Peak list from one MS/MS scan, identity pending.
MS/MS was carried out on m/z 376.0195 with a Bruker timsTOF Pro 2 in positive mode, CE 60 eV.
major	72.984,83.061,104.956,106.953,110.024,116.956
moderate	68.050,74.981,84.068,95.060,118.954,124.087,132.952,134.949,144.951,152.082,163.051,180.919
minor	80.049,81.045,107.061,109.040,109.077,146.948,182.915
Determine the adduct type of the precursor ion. [M+H]+. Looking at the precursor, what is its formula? C13H15ClN3O4S2+. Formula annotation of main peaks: 116.956 C4H2ClS+; 110.024 C5H4NO2+; 95.060 C5H7N2+; 84.068 C4H8N2+; 83.061 C4H7N2+. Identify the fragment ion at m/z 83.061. C4H7N2+. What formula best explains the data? C13H14ClN3O4S2. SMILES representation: Cc1cc(C(=O)N2CCN(S(=O)(=O)c3ccc(Cl)s3)CC2)no1.
